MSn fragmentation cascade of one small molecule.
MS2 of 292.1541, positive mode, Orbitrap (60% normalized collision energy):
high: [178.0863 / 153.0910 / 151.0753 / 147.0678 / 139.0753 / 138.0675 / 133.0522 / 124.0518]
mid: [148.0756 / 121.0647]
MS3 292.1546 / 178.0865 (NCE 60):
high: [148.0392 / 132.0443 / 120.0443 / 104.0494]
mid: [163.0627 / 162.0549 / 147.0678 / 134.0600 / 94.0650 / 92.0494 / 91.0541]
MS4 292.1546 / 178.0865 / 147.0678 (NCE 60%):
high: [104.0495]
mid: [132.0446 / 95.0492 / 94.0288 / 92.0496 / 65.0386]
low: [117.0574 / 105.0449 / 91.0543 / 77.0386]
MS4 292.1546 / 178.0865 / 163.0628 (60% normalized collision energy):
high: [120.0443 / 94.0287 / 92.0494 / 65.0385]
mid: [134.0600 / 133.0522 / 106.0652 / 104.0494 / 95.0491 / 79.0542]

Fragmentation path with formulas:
C16H22NO4+, minus C6H10O2 gives C10H12NO2+, minus CH3O gives C9H9NO+
C16H22NO4+, minus C6H10O2 gives C10H12NO2+, minus CH3 gives C9H9NO2+
State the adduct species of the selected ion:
[M+H]+
What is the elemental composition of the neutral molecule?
C16H21NO4
Structure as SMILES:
COc1cc(OC)cc(C(C(=O)O)N2CC=C(C)CC2)c1
